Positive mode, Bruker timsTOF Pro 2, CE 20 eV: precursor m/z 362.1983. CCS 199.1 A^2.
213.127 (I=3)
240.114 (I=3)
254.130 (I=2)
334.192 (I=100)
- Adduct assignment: [M+H]+
- Monoisotopic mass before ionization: 361.1903
- Which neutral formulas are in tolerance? C21H23N5O (+2.1 ppm), C15H30F3NO3S (+3.3 ppm), C16H29FN3O3P (-5.6 ppm); 41 CHNOPSFCl formulas within 10 ppm
- Assigned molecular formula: C21H23N5O
- Output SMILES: C#CCCC1(CCC(=O)Nc2ccc(-c3ncc4n3CCCC4)cc2)N=N1
